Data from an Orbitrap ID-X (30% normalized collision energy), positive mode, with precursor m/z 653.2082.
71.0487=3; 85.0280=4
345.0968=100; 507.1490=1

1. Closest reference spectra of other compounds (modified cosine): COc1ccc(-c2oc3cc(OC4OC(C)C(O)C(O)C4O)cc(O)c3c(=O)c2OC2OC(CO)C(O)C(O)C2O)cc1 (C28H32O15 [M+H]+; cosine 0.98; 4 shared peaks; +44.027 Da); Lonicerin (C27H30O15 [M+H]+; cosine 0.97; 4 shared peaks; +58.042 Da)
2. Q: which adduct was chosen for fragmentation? [M+H]+
3. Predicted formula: C30H36O16
4. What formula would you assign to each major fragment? 345.0968 C18H17O7+; 85.0280 C4H5O2+; 71.0487 C4H7O+
5. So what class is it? Flavonoids / Flavonoid glycosides
6. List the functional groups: phenol, alcohol, methoxy, glycoside, benzene ring
7. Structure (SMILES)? COc1cc(-c2cc(=O)c3c(O)cc(OC4OC(COC5OC(C)C(O)C(O)C5O)C(O)C(O)C4O)cc3o2)cc(OC)c1OC
